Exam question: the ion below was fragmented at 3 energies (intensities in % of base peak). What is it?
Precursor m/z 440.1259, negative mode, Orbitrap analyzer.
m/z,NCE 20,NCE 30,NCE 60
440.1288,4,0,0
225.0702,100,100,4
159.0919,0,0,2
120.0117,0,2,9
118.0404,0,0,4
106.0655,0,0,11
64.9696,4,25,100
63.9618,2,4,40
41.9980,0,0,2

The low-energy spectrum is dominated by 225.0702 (C10H13N2O2S-), the high-energy spectrum by 64.9696 (HO2S-).
{"adduct": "[M-H]-", "fragments": "225.0702 C10H13N2O2S-, 106.0655 C7H8N-, 64.9696 HO2S-, 63.9618 O2S-", "formula": "C20H22F3N3O3S", "smiles": "O=C(NCCS(=O)(=O)N1CCN(c2ccccc2)CC1)c1ccccc1C(F)(F)F"}
